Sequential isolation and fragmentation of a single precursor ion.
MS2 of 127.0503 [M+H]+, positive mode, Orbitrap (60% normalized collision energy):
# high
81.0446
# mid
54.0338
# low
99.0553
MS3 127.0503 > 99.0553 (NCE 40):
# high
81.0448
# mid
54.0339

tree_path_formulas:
C5H7N2O2+ -(CO)-> C4H7N2O+
{"formula": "C5H6N2O2", "class": "Imidazoles", "smiles": "O=C(O)Cc1cnc[nH]1", "name": "4-imidazoleacetate"}
